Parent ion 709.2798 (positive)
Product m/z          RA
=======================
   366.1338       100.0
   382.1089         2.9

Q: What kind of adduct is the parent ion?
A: [2M+Na]+
Q: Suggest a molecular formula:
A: C17H18FN5O2
Q: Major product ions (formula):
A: 366.1338 C17H18FN5NaO2+
Q: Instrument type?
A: Bruker timsTOF Pro 2
Q: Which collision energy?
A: 40 eV
Q: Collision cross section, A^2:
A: 261.9
